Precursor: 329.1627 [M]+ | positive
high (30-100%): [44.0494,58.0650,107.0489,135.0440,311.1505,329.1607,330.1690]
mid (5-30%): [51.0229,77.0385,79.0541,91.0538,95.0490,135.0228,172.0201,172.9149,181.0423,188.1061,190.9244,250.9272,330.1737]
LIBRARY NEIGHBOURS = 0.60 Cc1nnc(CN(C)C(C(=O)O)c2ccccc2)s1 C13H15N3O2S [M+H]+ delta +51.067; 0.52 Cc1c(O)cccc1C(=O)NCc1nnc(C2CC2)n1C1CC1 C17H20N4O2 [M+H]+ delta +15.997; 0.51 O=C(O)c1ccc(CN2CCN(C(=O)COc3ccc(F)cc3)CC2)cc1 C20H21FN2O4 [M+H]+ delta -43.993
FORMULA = C19H23NO4
DIAGNOSTIC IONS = 107.0489 = hydroxybenzyl, 91.0538 = benzyl/tropylium, 77.0385 = phenyl
GROUPS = ketone, phenol, methoxy, tertiary amine, benzene ring, piperidine
NAME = Sinomenine
SMILES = COC1=CC2C3Cc4ccc(OC)c(O)c4C2(CCN3C)CC1=O
INSTRUMENT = Orbitrap ID-X, MSn scans merged into one pseudo-MS2
COLLISION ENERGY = merged NCE 20/30/40/60
